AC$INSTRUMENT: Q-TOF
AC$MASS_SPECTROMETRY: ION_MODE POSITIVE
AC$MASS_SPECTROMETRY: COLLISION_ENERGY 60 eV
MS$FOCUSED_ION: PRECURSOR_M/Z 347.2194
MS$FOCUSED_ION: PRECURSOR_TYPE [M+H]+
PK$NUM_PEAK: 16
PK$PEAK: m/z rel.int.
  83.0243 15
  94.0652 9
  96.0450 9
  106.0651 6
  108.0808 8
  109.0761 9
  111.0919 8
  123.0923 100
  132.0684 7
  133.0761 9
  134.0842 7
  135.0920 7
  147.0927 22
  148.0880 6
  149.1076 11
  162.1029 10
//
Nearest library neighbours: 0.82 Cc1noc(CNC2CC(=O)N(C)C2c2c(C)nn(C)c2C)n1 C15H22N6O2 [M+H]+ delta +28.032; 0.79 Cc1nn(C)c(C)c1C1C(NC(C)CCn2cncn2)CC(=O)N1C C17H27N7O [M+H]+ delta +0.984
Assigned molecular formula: C17H26N6O2
The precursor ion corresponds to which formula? C17H27N6O2+
Substructure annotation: lactam; secondary amine; pyrazole
Molecular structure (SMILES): C1(c2c(C)nn(C)c2C)C(NCCCc2nc(C)no2)CC(=O)N1C
